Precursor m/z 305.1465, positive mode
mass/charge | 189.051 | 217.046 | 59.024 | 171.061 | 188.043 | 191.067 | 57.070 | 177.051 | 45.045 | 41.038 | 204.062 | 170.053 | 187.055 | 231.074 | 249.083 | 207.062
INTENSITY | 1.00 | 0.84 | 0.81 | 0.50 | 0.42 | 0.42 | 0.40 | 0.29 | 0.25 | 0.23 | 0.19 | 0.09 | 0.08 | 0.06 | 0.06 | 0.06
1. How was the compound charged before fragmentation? [M+H]+
2. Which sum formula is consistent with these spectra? C17H18F2N2O
3. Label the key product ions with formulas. 217.046 C13H7F2O+; 189.051 C12H7F2+; 59.024 CH3N2O+
4. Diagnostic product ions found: 57.070 = butyl cation
5. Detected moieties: amide; benzene ring; aryl fluoride
6. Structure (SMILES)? CCCCNNC(=O)c1ccc(-c2cccc(F)c2F)cc1
7. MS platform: Orbitrap ID-X
8. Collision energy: NCE 60
